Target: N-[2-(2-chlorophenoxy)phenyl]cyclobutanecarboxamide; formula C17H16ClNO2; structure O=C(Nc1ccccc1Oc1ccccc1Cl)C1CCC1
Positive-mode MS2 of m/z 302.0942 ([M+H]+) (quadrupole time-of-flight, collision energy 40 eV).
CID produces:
- Large [over 30%]: 93.0577 [C6H7N+] / 108.0446 [C6H6NO+] / 185.0841 [C12H11NO+] / 220.0524 [C12H11ClNO+]
- Medium [5 to 30%]: 80.0500 [C5H6N+] / 83.0492 [C5H7O+] / 184.0769 [C12H10NO+]
